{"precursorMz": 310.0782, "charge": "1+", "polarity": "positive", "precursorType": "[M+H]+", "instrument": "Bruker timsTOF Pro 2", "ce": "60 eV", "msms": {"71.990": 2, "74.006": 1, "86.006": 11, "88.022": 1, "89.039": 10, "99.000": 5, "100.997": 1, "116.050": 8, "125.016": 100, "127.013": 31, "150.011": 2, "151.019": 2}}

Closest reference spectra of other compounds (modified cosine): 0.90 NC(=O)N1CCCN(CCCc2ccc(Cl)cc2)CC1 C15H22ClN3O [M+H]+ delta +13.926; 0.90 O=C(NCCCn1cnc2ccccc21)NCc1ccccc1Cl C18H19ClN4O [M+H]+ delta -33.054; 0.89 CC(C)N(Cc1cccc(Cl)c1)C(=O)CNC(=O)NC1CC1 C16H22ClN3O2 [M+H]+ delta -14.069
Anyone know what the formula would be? C14H16ClN3OS
The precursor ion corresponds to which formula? C14H17ClN3OS+
Write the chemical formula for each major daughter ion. 125.016 C7H6Cl+; 89.039 C7H5+
Detected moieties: benzene ring, morpholine, aryl chloride
Proposed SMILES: CC1CN(c2nnc(Cc3ccc(Cl)cc3)s2)CCO1
